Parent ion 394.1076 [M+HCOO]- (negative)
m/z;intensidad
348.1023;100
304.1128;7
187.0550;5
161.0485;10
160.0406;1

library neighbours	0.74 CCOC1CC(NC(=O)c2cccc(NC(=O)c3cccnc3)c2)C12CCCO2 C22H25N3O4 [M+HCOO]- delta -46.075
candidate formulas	C16H19N3O4S (-0.7 ppm), C19H15F4NO (+1.2 ppm), C17H12FN7O (+1.9 ppm), C18H20ClNO4 (+3.8 ppm), C8H18ClF2N7O4 (+4.9 ppm); 44 CHNOPSFCl formulas within 5 ppm
formula	C16H19N3O4S
fragments	348.1023 C16H18N3O4S-, 304.1128 C15H18N3O2S-, 161.0485 C9H7NO2-
smiles	CCn1nc(C)c(S(=O)(=O)N2CCc3cc(C(=O)O)ccc32)c1C
instrument	Orbitrap ID-X
collision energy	20% (normalized)
